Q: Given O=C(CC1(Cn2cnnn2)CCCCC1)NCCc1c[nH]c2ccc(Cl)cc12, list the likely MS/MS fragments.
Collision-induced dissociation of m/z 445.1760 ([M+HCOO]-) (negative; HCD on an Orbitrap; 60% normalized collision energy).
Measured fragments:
strong (>30%): 41.9979 [CNO-] 152.1068 [C7H12N4-] 193.0522
